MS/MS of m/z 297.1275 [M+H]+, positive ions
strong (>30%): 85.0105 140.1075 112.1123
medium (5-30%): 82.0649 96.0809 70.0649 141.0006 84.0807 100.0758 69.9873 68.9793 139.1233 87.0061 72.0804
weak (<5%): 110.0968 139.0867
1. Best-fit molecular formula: C14H20N2O3S
2. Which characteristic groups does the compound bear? amide, lactam, thioether, furan
3. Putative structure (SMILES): CC(CNC(=O)c1ccc(SC)o1)N1CCCCC1=O
4. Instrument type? Bruker timsTOF Pro 2
5. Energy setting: 60 eV
6. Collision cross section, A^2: 170.4
